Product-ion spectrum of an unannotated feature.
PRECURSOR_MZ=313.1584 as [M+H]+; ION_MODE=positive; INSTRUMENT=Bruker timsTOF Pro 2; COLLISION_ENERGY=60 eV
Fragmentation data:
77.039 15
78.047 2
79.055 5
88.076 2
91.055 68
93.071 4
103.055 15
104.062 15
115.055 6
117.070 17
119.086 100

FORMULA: C15H24N2O3S
SMILES: Cc1cc(C)cc(CNCCS(=O)(=O)N2CCOCC2)c1
